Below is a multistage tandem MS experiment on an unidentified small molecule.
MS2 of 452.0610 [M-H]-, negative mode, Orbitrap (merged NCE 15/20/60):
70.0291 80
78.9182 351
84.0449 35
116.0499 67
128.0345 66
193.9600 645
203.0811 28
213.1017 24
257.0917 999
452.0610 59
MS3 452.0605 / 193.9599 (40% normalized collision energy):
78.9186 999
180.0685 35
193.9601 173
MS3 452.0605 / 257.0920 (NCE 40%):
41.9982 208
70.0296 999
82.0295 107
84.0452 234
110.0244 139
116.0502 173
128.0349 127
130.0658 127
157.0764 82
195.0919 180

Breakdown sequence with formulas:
C22H19BrN3O3-, minus C14H14N2O3 gives C8H5BrN-
C22H19BrN3O3-, minus C8H6BrN gives C14H13N2O3-
Question: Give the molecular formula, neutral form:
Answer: C22H20BrN3O3
Question: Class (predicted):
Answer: Organic acids and derivatives > Carboxylic acids and derivatives
Question: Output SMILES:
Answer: c1ccc(Br)c2ccn(CCC(=O)NC(Cc3c[nH]c4ccccc34)C(=O)O)c12
